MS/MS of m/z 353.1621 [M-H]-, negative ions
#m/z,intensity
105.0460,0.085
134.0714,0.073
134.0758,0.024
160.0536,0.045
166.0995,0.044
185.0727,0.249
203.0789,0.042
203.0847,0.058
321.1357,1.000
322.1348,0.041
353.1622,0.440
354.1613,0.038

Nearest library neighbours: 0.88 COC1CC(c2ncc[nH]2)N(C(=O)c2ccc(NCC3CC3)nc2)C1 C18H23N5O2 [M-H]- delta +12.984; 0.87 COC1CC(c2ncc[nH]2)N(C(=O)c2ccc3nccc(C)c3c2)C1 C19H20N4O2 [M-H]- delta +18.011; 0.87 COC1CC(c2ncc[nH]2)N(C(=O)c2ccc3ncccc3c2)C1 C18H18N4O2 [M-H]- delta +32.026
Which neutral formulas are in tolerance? C19H22N4O3 (+0.5 ppm), C10H27N8O2PS (-6.1 ppm), C16H26N4O3S (-9.0 ppm); 53 CHNOPSFCl formulas within 10 ppm
Molecular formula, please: C19H22N4O3
Unsaturation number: 11
2D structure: COC1CC(c2ncc[nH]2)N(C(=O)CN2C(=O)CCc3ccccc32)C1
Common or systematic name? 1-{2-[(2S,4R)-2-(1H-imidazol-2-yl)-4-methoxypyrrolidin-1-yl]-2-oxoethyl}-1,2,3,4-tetrahydroquinolin-2-one
MS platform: Bruker timsTOF Pro 2
Collision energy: 20 eV
CCS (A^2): 185.1
